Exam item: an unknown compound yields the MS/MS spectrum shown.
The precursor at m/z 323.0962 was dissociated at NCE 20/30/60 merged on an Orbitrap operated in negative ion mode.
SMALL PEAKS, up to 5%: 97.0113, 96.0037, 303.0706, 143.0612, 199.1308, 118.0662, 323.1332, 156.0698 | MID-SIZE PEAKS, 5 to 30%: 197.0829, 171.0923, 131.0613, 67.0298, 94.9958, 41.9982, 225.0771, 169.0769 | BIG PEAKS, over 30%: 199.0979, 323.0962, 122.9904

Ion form [M-H]-; neutral M computed as 323.0962 + 1.0073 = 324.1035.
The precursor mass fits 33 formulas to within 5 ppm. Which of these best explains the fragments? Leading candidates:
C9H20N6O3S2 -1.1 ppm, 94%
C13H21FO6S -2.5 ppm, 75%
C17H16N4OS -3.1 ppm, 99%
C10H21N4O4PS +4.2 ppm, 98%
Top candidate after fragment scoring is C17H16N4OS at -3.1 ppm with RDBE 12.
Explained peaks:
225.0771 C12H9N4O-, loss of C5H6S
199.0979 C11H11N4-, loss of C6H4OS
197.0829 C11H9N4-, loss of C6H6OS
169.0769 C11H9N2-, loss of C6H6N2OS
131.0613 C8H7N2-, loss of C9H8N2OS
122.9904 C6H3OS-, loss of C11H12N4
94.9958 C5H3S-, loss of C12H12N4O
67.0298 C3H3N2-, loss of C14H12N2OS
41.9982 CNO-, loss of C16H15N3S; cyanate
Possible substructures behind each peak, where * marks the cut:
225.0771 *C(=O)NN=C(C)c1ccc(-n2ccnc2)cc1
199.0979 *NN=C(C)c1ccc(-n2ccnc2)cc1
197.0829 *NN=C(C)c1ccc(-n2ccnc2)cc1
131.0613 *NN=C(C)c1ccc(*)cc1
All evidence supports C17H16N4OS with the connectivity CC(=NNC(=O)Cc1cccs1)c1ccc(-n2ccnc2)cc1.
